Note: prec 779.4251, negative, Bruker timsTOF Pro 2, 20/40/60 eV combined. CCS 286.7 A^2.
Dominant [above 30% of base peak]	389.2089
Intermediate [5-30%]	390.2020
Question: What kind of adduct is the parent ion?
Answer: [2M-H]-
Question: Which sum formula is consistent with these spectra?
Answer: C22H26N6O
Question: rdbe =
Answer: 13
